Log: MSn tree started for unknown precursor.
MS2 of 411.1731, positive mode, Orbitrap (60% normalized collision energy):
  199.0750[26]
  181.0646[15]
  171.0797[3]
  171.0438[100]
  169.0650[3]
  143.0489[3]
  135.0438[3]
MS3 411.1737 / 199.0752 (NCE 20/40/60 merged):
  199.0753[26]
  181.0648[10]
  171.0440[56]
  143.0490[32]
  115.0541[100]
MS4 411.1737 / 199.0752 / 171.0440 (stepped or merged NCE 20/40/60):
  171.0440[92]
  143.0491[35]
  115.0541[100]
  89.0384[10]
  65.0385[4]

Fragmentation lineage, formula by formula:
C23H27N2O3S+, minus C10H16N2OS gives C13H11O2+, minus C2H4 gives C11H7O2+
{"adduct": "[M+H]+", "formula": "C23H26N2O3S", "smiles": "C1CN(C(CNC(=O)c2c(OCC)ccc3ccccc23)c2cccs2)CCO1"}
